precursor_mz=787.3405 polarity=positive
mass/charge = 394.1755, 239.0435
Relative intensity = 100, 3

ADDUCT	[2M+H]+
NEUTRAL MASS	393.1664
FORMULA	C20H22F3N3O2
PRECURSOR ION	C40H45F6N6O4+
INSTRUMENT	Bruker timsTOF Pro 2
COLLISION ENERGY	stepped 20/40/60 eV
CCS	283.5
